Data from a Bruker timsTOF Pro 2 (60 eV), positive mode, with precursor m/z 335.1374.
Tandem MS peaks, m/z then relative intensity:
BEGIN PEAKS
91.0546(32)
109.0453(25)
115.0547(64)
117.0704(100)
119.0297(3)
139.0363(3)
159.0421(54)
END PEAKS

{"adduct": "[M+H]+", "formula": "C18H17F3N2O", "name": "3-(2,3-dihydro-1H-inden-1-yl)-1-{[4-(trifluoromethyl)phenyl]methyl}urea", "smiles": "O=C(NCc1ccc(C(F)(F)F)cc1)NC1CCc2ccccc21"}
